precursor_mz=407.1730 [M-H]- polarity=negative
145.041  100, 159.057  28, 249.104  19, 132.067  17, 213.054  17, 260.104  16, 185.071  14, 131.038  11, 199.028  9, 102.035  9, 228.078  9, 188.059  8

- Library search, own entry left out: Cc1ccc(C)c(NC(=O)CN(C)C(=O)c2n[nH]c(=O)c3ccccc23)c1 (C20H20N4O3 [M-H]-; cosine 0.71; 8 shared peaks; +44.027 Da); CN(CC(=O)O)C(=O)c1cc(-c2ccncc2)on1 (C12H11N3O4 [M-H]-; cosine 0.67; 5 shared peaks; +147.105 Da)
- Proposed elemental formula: C22H24N4O4
- Annotate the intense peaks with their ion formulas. 260.104 C13H14N3O3-, 185.071 C11H9N2O-, 145.041 C8H5N2O-
- Structure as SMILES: COCCN(CC(=O)Nc1cccc(C)c1C)C(=O)c1n[nH]c(=O)c2ccccc12
- Instrument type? Bruker timsTOF Pro 2
- Which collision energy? 40 eV
- CCS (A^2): 202.6
